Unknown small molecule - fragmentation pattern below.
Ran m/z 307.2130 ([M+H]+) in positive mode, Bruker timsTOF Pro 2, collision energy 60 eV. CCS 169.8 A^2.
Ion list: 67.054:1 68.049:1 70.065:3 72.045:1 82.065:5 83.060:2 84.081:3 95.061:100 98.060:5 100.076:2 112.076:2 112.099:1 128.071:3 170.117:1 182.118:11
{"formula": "C16H26N4O2", "groups": "amide, tertiary amine, imidazole", "smiles": "N1(C(=O)COCCC=C)CCCN(Cc2nccn2C)CC1"}
